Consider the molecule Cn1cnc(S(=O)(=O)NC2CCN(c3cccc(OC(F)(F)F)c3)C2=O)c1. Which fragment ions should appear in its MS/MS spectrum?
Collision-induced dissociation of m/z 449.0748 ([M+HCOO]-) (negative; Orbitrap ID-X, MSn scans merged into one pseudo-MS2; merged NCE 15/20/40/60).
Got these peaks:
(44.998 | 12),
(63.962 | 27) = O2S-,
(64.970 | 3) = HO2S-,
(67.030 | 5) = C3H3N2-,
(81.046 | 25) = C4H5N2-,
(84.991 | 5) = CF3O-,
(145.008 | 100) = C4H5N2O2S-,
(150.067 | 9),
(176.033 | 4) = C7H5F3NO-,
(186.034 | 43) = C6H8N3O2S-,
(257.054 | 13),
(403.070 | 99) = C15H14F3N4O4S-
